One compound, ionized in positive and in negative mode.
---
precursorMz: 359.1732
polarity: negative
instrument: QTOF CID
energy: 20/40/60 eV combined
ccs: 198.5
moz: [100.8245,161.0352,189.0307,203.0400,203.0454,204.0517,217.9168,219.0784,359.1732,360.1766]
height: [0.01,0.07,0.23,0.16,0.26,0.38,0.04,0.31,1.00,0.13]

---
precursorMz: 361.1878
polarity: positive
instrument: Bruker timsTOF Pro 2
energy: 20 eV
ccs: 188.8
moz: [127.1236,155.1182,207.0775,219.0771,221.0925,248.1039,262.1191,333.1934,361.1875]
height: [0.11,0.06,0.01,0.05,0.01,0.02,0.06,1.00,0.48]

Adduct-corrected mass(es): 360.1805 from 359.1732 as [M-H]-, 360.1805 from 361.1878 as [M+H]+.
Question: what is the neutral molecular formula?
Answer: C18H24N4O4
Question: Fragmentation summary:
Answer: from the [M-H]- precursor, 219.0784 C11H11N2O3-; 204.0517 C10H8N2O3-; 203.0454 C10H7N2O3-; 189.0307 C9H5N2O3-; 161.0352 C8H5N2O2-
Question: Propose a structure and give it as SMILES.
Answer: COc1cc2c(=O)[nH]c(CN3CCNC(=O)C3C(C)C)nc2cc1OC
